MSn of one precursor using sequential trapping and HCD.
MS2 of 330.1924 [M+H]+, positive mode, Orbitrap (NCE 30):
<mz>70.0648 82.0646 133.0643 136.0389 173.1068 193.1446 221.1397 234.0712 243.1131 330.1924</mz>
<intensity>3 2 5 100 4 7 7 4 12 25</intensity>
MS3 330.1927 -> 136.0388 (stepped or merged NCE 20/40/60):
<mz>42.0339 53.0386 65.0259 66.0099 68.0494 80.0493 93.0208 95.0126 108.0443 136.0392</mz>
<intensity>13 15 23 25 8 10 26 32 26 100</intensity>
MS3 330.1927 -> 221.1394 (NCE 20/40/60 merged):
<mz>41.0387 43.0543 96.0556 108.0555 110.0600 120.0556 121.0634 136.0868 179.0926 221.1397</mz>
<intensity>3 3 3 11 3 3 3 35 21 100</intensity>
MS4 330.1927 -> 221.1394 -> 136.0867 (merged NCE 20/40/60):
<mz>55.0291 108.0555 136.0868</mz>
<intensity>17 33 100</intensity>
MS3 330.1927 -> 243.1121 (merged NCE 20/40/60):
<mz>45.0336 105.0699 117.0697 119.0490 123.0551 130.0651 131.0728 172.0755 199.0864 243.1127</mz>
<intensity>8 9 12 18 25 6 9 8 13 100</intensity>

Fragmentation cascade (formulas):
C17H24N5O2+ -(C10H18N4)-> C7H6NO2+
C17H24N5O2+ -(C6H7NO)-> C11H17N4O+ -(C4H7NO)-> C7H10N3+
Based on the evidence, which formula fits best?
C17H23N5O2
Identify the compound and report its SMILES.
CCCn1cnnc1C1CCN(C(=O)c2ccc(OC)nc2)CC1
Compound:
2-METHOXY-5-[4-(4-PROPYL-4H-1,2,4-TRIAZOL-3-YL)PIPERIDINE-1-CARBONYL]PYRIDINE
